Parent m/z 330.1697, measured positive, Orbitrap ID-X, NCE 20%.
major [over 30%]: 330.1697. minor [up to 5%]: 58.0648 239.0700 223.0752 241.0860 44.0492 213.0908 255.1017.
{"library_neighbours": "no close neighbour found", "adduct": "[M+H]+", "candidate_formulas": "C19H23NO4 (-0.9 ppm), C11H27N3O6S (+1.1 ppm), C14H23F4NO3 (+3.1 ppm), C16H24FNO5 (-4.3 ppm); 20 CHNOPSFCl formulas within 5 ppm", "formula": "C19H23NO4", "class": "Morphinans", "groups": "ketone; phenol; methoxy; tertiary amine; benzene ring; piperidine", "name": "Sinomenine", "smiles": "COC1=CC2C3Cc4ccc(OC)c(O)c4C2(CCN3C)CC1=O", "reported_from": "Sinomenium acutum, Stephania cephalantha"}
